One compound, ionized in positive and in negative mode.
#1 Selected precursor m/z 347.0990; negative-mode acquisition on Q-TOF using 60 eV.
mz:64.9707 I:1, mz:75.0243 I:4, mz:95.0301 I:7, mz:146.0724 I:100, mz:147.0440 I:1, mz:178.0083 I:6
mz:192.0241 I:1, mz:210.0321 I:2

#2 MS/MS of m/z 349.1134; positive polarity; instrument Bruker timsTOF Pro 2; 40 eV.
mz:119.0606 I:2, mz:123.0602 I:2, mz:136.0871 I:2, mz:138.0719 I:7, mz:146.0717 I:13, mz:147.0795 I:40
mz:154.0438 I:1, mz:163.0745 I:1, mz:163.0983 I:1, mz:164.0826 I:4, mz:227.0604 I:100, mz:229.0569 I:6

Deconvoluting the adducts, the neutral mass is 348.1063 from 347.0990 as [M-H]-; 348.1061 from 349.1134 as [M+H]+.
FORMULA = C16H17FN4O2S
FRAGMENTS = from the [M+H]+ precursor, 146.0717 C8H8N3+; 138.0719 C8H9FN+
SMILES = Cc1nn(C)c2ncc(S(=O)(=O)NC(C)c3cccc(F)c3)cc12
